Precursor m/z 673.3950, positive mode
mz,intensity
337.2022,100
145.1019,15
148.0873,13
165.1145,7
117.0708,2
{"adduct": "[2M+H]+", "formula": "C20H24N4O", "precursor_ion": "C40H49N8O2+", "fragments": "337.2022 C20H25N4O+, 148.0873 C8H10N3+, 145.1019 C11H13+", "smiles": "c1ccc(C2(C(=O)N3CCCC3c3ccc(N)nn3)CCC2)c(C)c1", "instrument": "Bruker timsTOF Pro 2", "collision_energy": "stepped 20/40/60 eV", "ccs": "261.3"}
